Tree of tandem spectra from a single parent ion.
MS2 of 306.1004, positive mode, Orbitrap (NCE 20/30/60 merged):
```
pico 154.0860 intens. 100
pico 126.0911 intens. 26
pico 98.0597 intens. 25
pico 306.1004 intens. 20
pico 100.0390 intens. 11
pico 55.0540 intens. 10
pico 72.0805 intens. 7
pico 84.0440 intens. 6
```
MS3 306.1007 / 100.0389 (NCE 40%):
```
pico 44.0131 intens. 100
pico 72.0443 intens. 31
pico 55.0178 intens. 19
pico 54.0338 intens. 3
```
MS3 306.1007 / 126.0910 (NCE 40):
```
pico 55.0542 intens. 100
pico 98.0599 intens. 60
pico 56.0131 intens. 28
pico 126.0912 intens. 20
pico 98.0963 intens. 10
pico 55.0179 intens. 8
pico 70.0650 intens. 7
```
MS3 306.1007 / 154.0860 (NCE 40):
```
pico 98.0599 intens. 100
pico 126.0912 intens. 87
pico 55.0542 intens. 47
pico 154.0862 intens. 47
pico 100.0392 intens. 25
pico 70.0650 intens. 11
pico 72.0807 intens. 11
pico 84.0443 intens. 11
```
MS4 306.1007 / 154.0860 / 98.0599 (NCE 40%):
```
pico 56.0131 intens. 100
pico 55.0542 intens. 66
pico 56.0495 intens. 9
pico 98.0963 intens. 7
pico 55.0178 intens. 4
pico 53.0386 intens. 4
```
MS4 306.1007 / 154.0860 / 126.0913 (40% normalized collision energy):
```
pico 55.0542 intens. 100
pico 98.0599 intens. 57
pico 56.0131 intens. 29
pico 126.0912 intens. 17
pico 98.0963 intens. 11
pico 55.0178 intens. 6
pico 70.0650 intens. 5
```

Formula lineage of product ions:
C15H17ClN3O2+, minus C8H5ClN2O gives C7H12NO+
What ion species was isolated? [M+H]+. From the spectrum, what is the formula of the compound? C15H16ClN3O2. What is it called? 3-(4-chlorophenyl)-5-[3-oxo-3-(1-pyrrolidinyl)propyl]-1,2,4-oxadiazole. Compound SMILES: O=C(CCc1nc(-c2ccc(Cl)cc2)no1)N1CCCC1.
